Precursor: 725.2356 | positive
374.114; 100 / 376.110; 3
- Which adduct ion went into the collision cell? [2M+Na]+
- Molecular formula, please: C18H22ClNO4
- Parent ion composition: C36H44Cl2N2NaO8+
- MS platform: Bruker timsTOF Pro 2
- Which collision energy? 20 eV
- CCS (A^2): 255.8
